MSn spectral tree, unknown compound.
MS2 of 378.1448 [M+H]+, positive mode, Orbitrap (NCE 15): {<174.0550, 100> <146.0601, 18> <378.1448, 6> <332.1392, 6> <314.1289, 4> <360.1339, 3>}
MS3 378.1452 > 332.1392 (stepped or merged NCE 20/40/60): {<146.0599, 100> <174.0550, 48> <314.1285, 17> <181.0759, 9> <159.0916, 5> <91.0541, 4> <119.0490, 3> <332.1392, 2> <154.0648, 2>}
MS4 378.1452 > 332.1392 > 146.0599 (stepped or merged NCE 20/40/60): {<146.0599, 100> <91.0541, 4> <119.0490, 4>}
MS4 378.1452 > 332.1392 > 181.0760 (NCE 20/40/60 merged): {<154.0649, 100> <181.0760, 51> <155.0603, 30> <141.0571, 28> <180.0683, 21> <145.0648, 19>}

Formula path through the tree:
C21H20N3O4+ -(CH2O2)-> C20H18N3O2+ -(C11H10N2O)-> C9H8NO+
C21H20N3O4+ -(CH2O2)-> C20H18N3O2+ -(C8H9NO2)-> C12H9N2+
Based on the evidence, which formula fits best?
C21H19N3O4
Candidate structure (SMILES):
O=C(CN1Cc2ccccc2C1=O)NC(Cc1c[nH]c2ccccc12)C(=O)O
